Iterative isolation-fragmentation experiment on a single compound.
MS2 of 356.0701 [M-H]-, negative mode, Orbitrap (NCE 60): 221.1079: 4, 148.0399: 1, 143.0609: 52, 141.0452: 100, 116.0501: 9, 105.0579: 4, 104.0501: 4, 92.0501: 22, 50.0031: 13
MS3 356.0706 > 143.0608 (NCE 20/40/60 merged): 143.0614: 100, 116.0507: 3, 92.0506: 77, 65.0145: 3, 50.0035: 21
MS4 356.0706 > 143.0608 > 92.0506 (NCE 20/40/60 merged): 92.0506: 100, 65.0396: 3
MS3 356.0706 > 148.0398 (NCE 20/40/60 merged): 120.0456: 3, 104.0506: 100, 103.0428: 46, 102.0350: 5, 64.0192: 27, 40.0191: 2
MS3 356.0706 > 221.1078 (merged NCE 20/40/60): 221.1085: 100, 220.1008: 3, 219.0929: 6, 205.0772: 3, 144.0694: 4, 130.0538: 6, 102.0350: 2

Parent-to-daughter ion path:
C17H14N3O4S- -(C8H7NO4S)-> C9H7N2- -(C3HN)-> C6H6N-
C17H14N3O4S- -(C9H8N2O2S)-> C8H6NO2-
Q: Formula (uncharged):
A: C17H15N3O4S
Q: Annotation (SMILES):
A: c1(NS(=O)(=O)c2cnn(-c3ccccc3)c2)cc(C)cc(C(=O)O)c1
